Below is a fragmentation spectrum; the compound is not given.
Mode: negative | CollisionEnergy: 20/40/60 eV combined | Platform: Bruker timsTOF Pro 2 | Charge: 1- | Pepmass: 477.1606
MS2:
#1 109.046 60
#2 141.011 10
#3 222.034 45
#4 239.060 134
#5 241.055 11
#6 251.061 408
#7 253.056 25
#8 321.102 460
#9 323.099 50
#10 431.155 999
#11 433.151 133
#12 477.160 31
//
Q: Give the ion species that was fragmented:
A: [M+HCOO]-
Q: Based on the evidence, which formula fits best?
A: C23H26ClFN2O3
Q: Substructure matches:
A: alcohol; urea; benzene ring; piperidine; aryl fluoride; aryl chloride
Q: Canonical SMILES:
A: O=C(NC1CCOC1c1ccc(Cl)cc1)N1CCC(O)(Cc2ccc(F)cc2)CC1
